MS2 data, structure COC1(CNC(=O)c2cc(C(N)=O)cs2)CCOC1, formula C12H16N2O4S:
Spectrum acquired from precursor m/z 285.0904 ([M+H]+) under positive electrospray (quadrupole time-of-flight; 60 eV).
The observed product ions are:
mz,Height,Ion
68.979,6.9,
70.029,7.0,C3H4NO+
70.995,3.2,
77.002,4.5,
82.995,45.2,C4H3S+
83.049,100.0,C5H7O+
86.989,8.6,
94.029,7.3,C5H4NO+
95.011,3.1,
95.014,20.2,C5H3O2+
98.006,5.5,C4H4NS+
107.991,10.2,C5H2NS+
110.990,97.9,C5H3OS+
112.996,3.6,
117.058,2.6,
120.007,12.9,
120.010,6.1,
126.002,26.0,C5H4NOS+
135.985,33.4,C6H2NOS+
153.996,65.5,C6H4NO2S+
